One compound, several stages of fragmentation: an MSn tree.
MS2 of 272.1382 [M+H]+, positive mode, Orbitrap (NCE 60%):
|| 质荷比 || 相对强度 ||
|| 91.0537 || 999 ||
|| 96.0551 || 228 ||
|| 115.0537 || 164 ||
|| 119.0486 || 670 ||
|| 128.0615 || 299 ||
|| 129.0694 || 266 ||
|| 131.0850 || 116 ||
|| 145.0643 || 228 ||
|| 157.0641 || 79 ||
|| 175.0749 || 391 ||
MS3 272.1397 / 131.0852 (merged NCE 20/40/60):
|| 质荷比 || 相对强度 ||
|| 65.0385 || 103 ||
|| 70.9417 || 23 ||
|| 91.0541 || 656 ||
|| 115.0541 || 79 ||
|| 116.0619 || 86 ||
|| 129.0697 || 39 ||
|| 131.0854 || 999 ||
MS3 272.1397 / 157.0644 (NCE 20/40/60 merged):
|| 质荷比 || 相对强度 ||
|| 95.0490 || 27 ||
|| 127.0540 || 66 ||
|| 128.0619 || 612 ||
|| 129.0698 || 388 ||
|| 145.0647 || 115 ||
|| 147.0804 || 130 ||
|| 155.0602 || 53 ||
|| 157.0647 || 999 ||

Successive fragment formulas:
C15H18N3O2+, minus C5H7N3O2 gives C10H11+
C15H18N3O2+, minus C4H9N3O gives C11H9O+
FORMULA	C15H17N3O2
NAME	N-(1-methyl-1H-pyrazol-4-yl)-3-(oxolan-3-yl)benzamide
SMILES	Cn1cc(NC(=O)c2cccc(C3CCOC3)c2)cn1
